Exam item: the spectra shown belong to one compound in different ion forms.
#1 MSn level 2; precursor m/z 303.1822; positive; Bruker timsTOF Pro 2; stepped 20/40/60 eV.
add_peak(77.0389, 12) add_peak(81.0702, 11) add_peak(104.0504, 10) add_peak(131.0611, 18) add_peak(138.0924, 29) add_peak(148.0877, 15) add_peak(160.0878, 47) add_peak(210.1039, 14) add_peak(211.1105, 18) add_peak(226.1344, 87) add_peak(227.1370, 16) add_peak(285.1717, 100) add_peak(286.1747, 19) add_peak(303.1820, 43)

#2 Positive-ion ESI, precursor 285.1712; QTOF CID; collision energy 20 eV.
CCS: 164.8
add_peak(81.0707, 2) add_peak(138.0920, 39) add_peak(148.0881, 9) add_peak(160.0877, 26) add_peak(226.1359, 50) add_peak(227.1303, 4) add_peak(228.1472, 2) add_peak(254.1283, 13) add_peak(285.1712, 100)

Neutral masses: 302.1749 from 303.1822 as [M+H]+; 302.1745 from 285.1712 as [M+H-H2O]+.
1. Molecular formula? C16H22N4O2
2. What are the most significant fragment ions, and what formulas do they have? from the [M+H-H2O]+ precursor, 254.1283 C15H16N3O+; 226.1359 C14H16N3+; 160.0877 C9H10N3+; 148.0881 C8H10N3+; 138.0920 C8H12NO+
3. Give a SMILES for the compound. CNC(=O)CC1(O)CCCN(c2nc(C)cc(C)c2C#N)C1
